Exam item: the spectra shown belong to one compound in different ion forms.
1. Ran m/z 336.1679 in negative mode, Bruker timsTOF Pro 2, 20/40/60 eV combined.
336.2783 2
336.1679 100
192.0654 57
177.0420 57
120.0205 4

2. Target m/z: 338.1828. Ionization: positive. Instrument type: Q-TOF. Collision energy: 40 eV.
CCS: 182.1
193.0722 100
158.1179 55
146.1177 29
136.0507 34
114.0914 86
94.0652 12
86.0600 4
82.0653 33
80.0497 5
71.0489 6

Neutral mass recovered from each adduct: 337.1752 from 336.1679 as [M-H]-; 337.1755 from 338.1828 as [M+H]+.
Elemental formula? C15H23N5O4
Fragmentation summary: from the [M+H]+ precursor, 193.0722 C8H9N4O2+, 158.1179 C8H16NO2+, 146.1177 C7H16NO2+, 114.0914 C6H12NO+, 82.0653 C5H8N+
What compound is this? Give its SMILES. COCC1CC(OC)CN1Cc1nc2c(=O)n(C)c(=O)n(C)c2[nH]1
